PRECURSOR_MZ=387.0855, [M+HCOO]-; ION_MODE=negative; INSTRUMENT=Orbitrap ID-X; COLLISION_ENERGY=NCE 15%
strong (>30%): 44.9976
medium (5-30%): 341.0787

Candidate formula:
C18H18N2OS2
Structure, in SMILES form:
Cc1ccsc1CCC(=O)NCc1ccnc(-c2ccsc2)c1
